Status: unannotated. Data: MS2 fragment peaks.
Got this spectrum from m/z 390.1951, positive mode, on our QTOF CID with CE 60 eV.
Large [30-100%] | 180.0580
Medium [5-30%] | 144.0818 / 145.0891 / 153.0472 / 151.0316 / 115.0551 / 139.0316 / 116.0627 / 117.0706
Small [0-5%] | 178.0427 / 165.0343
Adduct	[M+H]+
Formula	C21H28ClN3O2
Name	2-(6-chloro-1,2,3,4-tetrahydroisoquinolin-2-yl)-1-[4-(pyrrolidine-1-carbonyl)piperidin-1-yl]ethan-1-one
Smiles	O=C(CN1CCc2cc(Cl)ccc2C1)N1CCC(C(=O)N2CCCC2)CC1
